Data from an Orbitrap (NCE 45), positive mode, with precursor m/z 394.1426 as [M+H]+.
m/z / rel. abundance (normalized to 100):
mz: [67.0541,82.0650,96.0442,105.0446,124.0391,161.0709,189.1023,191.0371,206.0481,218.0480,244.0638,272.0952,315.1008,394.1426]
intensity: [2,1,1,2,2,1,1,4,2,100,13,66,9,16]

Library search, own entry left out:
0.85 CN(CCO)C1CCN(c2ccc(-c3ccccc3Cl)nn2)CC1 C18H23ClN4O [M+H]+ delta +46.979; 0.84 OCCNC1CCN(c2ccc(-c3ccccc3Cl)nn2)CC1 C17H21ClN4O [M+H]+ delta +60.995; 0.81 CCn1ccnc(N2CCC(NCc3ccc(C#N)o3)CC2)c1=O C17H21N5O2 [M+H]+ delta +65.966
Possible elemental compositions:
C14H27F3NO4PS (+0.7 ppm), C21H20ClN5O (-0.8 ppm), C10H25ClFN7O4S (-2.0 ppm), C13H26F3N3O3S2 (-3.7 ppm); 66 CHNOPSFCl formulas within 5 ppm
Neutral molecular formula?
C21H20ClN5O
Which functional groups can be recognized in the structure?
amide, benzene ring, pyridine, piperidine, aryl chloride
Annotation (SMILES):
O=C(NC1CCN(c2ccc(-c3ccccc3Cl)nn2)CC1)c1ccccn1
